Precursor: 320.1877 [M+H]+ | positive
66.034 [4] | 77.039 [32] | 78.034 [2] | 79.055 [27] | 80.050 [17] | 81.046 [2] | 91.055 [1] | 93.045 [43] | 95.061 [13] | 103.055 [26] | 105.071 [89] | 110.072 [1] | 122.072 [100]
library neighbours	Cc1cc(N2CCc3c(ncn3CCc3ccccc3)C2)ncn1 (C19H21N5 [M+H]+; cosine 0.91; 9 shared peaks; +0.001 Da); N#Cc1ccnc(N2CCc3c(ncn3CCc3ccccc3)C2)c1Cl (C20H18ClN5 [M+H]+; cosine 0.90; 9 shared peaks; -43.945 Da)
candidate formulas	C16H22FN5O (-1.3 ppm), C19H21N5 (+2.3 ppm), C18H25NO4 (+6.5 ppm), C14H27FN3O2P (-6.5 ppm), C10H24F3N5O3 (-8.5 ppm); 20 CHNOPSFCl formulas within 10 ppm
formula	C19H21N5
fragments	122.072 C6H8N3+; 105.071 C8H9+; 103.055 C8H7+; 95.061 C5H7N2+; 93.045 C5H5N2+; 79.055 C6H7+; 77.039 C6H5+
smiles	Cc1ccnc(N2CCc3c(ncn3CCc3ccccc3)C2)n1
name	4-methyl-2-[1-(2-phenylethyl)-1H,4H,5H,6H,7H-imidazo[4,5-c]pyridin-5-yl]pyrimidine
instrument	Bruker timsTOF Pro 2
collision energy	60 eV
ccs	176.4
